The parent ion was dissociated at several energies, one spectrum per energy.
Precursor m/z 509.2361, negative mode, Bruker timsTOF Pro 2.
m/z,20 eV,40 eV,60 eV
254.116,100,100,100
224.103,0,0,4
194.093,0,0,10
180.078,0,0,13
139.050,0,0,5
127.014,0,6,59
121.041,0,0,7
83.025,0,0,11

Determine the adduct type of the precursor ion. [2M-H]-. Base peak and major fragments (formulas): 254.116 C11H16N3O4-; 194.093 C9H12N3O2-; 180.078 C8H10N3O2-; 83.025 C3H3N2O-. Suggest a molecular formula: C11H17N3O4. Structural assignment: CC1(C)CN(C(=O)c2cc(=O)[nH][nH]2)CC(CO)O1.
